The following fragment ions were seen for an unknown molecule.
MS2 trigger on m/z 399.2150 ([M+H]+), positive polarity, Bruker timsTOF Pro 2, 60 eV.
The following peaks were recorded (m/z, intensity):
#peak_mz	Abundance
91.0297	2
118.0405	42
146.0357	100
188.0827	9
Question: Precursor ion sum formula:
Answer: C20H27N6O3+
Question: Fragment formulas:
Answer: 188.0827 C10H10N3O+, 146.0357 C7H4N3O+, 118.0405 C6H4N3+
Question: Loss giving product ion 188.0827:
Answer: C10H17N3O2
Question: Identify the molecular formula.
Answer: C20H26N6O3
Question: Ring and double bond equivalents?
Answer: 11
Question: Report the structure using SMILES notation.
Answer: n1cc2cc(C(=O)NCCCN3C(=O)NC4(CCCC4)C3=O)cnc2n1C(C)C
